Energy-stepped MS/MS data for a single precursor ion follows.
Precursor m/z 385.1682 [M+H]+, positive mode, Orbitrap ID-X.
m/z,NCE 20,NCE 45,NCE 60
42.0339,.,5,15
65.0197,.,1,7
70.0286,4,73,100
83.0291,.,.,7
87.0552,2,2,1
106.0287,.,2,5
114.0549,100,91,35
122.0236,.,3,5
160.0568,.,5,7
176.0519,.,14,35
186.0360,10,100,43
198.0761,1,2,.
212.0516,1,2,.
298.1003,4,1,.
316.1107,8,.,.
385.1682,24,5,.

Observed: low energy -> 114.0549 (C5H8NO2+) base peak; high energy -> 70.0286 (C3H4NO+) base peak.
fragments: 186.0360 C8H6F2NO2+, 114.0549 C5H8NO2+, 70.0286 C3H4NO+, 42.0339 C2H4N+
formula: C17H22F2N4O4
name: 4-{4-[2-(2,2-difluoroethoxy)pyridine-4-carbonyl]piperazine-1-carbonyl}morpholine
smiles: O=C(c1ccnc(OCC(F)F)c1)N1CCN(C(=O)N2CCOCC2)CC1
